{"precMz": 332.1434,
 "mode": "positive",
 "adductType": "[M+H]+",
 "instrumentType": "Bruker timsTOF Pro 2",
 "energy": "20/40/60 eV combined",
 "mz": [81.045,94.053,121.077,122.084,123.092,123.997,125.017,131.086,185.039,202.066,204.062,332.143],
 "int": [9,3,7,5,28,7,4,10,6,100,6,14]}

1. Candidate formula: C17H21N3O2S
2. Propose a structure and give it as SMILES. Cc1ccc2c(c1)CCC2NS(=O)(=O)c1cnn2c1CCCC2
